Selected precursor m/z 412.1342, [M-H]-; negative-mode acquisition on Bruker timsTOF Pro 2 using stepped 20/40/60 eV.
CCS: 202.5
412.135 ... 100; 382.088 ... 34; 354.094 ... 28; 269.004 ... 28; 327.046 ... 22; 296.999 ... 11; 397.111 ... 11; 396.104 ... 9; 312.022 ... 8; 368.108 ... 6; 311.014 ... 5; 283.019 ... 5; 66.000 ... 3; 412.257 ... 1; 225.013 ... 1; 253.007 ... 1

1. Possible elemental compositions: C16H26F2NO7P (0.0 ppm), C21H23N3O4S (+1.3 ppm), C11H24F5N7S2 (-9.7 ppm); 158 CHNOPSFCl formulas within 10 ppm
2. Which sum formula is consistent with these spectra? C21H23N3O4S
3. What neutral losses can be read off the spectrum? CH3 (a methyl radical) to 397.111, C5H11N (piperidine) to 327.046
4. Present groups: amide; methoxy; benzene ring; piperidine; thiophene; pyrimidine
5. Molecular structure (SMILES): COc1ccc(-c2csc3nc(CC(=O)N4CCCCC4)[nH]c(=O)c23)cc1OC
